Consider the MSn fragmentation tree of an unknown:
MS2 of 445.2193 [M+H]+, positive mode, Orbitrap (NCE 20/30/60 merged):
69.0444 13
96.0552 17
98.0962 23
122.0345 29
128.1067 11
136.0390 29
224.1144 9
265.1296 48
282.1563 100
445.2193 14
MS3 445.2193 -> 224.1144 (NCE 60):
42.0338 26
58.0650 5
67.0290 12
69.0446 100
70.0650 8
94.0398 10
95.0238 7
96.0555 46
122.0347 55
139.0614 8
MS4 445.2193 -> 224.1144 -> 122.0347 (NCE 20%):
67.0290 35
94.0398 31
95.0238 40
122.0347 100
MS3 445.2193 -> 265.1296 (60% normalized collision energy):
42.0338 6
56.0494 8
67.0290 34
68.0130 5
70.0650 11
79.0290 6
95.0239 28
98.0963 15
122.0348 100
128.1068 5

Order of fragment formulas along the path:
C21H29N6O5+ -(C12H15NO3)-> C9H14N5O2+ -(C4H10N2O)-> C5H4N3O+
C21H29N6O5+ -(C9H12N2O2)-> C12H17N4O3+
FORMULA	C21H28N6O5
SMILES	CCC(NC(=O)Nc1cnn(CC(=O)N2CC(C)OC(C)C2)c1)c1cccc([N+](=O)[O-])c1
